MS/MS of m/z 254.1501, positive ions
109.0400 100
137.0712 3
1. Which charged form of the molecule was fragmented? [M+H]+
2. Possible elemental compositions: C12H19N3O3 (+0.7 ppm), C10H24NO4P (-5.8 ppm), C11H24ClNO3 (-6.5 ppm); 8 CHNOPSFCl formulas within 10 ppm
3. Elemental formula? C12H19N3O3
4. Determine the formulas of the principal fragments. 109.0400 C5H5N2O+
5. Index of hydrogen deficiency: 5
6. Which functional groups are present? carboxylic acid, amide, pyrazole
7. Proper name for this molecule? 2-[1-(1-ethyl-3-methyl-1H-pyrazol-5-yl)-N-propylformamido]acetic acid
8. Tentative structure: CCCN(CC(=O)O)C(=O)c1cc(C)nn1CC
9. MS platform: Bruker timsTOF Pro 2
10. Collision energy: 40 eV
11. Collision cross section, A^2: 158.7
